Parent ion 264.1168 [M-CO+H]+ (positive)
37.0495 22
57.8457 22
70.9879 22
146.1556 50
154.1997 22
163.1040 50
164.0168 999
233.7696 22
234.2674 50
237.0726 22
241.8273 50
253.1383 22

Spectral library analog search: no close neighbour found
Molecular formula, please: C14H17N3O2S
Which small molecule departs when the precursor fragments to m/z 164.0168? C5H12N2
Output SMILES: C1CNC(=O)C(CC)N1Cc1csc(-c2ccoc2)n1
Instrument: Bruker timsTOF Pro 2
Energy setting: 40 eV
Collision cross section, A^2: 158.4
